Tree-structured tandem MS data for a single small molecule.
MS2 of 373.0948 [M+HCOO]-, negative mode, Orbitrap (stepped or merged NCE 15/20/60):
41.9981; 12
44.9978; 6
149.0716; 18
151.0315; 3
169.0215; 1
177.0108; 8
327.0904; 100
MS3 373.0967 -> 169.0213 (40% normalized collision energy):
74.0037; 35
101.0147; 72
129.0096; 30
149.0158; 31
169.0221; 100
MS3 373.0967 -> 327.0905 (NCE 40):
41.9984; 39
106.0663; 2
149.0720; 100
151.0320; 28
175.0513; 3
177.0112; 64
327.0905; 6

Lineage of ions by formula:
C19H18ClN2O4- -(CH2O2)-> C18H16ClN2O2-
FORMULA: C18H17ClN2O2
SMILES: Cc1ccc(NC(=O)C2CC2c2ccc(Cl)cc2)cc1C(N)=O
